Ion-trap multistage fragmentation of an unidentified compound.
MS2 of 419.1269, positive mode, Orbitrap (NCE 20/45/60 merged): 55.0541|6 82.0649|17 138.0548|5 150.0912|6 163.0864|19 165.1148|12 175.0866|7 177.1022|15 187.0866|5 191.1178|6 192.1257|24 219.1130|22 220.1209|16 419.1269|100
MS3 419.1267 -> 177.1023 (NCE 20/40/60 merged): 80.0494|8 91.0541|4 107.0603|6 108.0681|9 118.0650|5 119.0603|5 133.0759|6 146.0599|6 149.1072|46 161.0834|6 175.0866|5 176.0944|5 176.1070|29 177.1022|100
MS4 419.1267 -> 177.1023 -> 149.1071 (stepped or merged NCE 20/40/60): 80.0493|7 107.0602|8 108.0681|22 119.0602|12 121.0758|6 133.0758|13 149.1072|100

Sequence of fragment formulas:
C20H23N2O6S+ -(C10H10O5S)-> C10H13N2O+ -(CO)-> C9H13N2+
1. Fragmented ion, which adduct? [M+H]+
2. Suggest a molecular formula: C20H22N2O6S
3. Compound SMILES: COc1cc(NS(=O)(=O)c2ccc3c(c2)OCCO3)ccc1N1CCCCC1=O
